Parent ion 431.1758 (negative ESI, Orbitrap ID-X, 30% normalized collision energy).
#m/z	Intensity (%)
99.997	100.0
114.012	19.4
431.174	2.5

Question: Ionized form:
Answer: [M-H]-
Question: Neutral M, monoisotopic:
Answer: 432.1831
Question: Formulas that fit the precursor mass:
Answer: C21H28N4O4S (-0.1 ppm), C16H35Cl2N4O3P (+1.6 ppm), C16H31F3N4O2S2 (-2.3 ppm); 84 CHNOPSFCl formulas within 5 ppm
Question: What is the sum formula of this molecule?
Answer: C21H28N4O4S
Question: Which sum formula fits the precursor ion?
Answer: C21H27N4O4S-
Question: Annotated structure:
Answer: COc1ccc(C(c2sc3ncnn3c2O)N(C)C2CCCCC2)c(OC)c1OC
